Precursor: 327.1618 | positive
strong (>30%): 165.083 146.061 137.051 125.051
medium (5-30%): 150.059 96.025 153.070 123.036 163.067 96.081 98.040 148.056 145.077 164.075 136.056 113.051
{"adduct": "[M+H]+", "formula": "C18H19FN4O", "smiles": "COc1cc(CNC2CCN(c3ncccc3F)C2)ccc1C#N", "instrument": "Bruker timsTOF Pro 2", "collision_energy": "40 eV", "ccs": "167.8"}
